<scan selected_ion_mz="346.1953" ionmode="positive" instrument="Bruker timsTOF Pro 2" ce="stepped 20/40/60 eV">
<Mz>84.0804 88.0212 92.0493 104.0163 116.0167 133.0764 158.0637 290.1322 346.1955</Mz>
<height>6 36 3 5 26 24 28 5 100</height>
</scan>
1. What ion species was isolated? [M+H]+
2. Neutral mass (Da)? 345.1875
3. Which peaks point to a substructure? 84.0804 = tetrahydropyridinium (piperidine type)
4. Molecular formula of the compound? C19H27N3OS
5. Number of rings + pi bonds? 8
6. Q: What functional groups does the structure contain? amide; thioether; benzene ring; piperidine; imidazole
7. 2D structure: Cc1nc2ccccc2n1C1CCN(C(=O)CSC(C)(C)C)CC1
